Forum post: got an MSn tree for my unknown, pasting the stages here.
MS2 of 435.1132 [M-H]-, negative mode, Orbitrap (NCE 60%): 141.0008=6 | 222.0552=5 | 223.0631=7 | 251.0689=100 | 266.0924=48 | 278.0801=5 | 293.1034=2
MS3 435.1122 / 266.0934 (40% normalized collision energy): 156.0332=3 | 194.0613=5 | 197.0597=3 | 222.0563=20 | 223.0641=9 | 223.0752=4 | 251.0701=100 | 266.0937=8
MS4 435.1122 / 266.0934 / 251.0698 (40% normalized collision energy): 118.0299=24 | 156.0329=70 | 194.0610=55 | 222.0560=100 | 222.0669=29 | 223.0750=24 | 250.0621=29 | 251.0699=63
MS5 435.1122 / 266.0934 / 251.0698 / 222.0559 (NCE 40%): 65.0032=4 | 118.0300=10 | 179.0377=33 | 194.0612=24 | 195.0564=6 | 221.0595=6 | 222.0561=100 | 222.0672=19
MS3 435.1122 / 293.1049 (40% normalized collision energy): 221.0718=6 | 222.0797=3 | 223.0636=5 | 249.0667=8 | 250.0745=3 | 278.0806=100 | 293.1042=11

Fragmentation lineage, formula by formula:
C22H19N4O4S-, minus C7H7NO2S gives C15H12N3O2-, minus CH3 gives C14H9N3O2-, minus HN2 gives C14H8NO2-
C22H19N4O4S-, minus C6H6O2S gives C16H13N4O2-
Formula	C22H20N4O4S
Smiles	COc1ccc(-c2cc3nc4c(c(=O)n3[nH]2)CN(S(=O)(=O)c2ccccc2)CC4)cc1
